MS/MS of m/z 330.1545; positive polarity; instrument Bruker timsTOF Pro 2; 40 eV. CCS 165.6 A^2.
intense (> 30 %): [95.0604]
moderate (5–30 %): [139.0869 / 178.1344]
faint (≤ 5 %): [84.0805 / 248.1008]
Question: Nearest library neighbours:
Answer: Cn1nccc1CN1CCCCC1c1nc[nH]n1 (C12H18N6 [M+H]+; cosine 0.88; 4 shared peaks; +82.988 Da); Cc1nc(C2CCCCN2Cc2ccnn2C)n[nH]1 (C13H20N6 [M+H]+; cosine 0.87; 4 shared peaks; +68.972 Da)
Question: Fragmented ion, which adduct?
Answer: [M+H]+
Question: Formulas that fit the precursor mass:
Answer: C11H28ClN5S2 (-0.7 ppm), C14H18F3N5O (+2.7 ppm), C11H22F3N5OS (-7.6 ppm), C9H21F2N7O2S (+8.1 ppm); 39 CHNOPSFCl formulas within 10 ppm
Question: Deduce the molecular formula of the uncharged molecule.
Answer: C14H18F3N5O
Question: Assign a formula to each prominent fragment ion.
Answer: 248.1008 C10H13F3N3O+; 178.1344 C10H16N3+; 139.0869 C7H11N2O+; 95.0604 C5H7N2+
Question: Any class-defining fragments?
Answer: 84.0805 = tetrahydropyridinium (piperidine type)
Question: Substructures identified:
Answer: tertiary amine; piperidine; pyrazole; trifluoromethyl
Question: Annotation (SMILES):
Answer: C(c1ccnn1C)N1CCCCC1c1nnc(CC(F)(F)F)o1
Question: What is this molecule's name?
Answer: 1-[(1-methyl-1H-pyrazol-5-yl)methyl]-2-[5-(2,2,2-trifluoroethyl)-1,3,4-oxadiazol-2-yl]piperidine
